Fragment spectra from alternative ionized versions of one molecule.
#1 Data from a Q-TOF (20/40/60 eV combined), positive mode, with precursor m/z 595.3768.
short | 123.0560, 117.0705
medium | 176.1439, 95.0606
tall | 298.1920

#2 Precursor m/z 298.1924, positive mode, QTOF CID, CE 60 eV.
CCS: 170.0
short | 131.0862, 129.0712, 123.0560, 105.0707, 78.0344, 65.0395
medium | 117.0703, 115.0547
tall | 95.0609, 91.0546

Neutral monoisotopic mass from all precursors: 297.1848 from 595.3768 as [2M+H]+, 297.1851 from 298.1924 as [M+H]+.
{"formula": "C18H23N3O", "fragments": "from the [2M+H]+ precursor, 298.1920 C18H24N3O+; 176.1439 C12H18N+; 123.0560 C6H7N2O+; 95.0606 C5H7N2+", "smiles": "Cc1cc(CC(=O)N2CCCC2CCc2ccccc2)n[nH]1"}
